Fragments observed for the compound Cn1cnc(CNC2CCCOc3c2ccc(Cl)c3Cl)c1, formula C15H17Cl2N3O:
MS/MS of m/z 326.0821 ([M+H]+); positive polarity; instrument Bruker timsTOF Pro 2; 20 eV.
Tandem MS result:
M/Z  Rel. Int.  assignment
95.061  100  C5H7N2+
112.087  52  C5H10N3+
180.034  3
215.003  32  C10H9Cl2O+
326.083  6  C15H18Cl2N3O+
Collision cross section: 164.9
